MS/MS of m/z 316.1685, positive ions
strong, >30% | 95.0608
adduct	[M+H]+
formula	C15H18FN7
fragments	95.0608 C5H7N2+
smiles	Cc1ccc(F)c(-n2nnnc2CN(C)Cc2cnn(C)c2)c1
instrument	Bruker timsTOF Pro 2
collision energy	stepped 20/40/60 eV
ccs	175.1
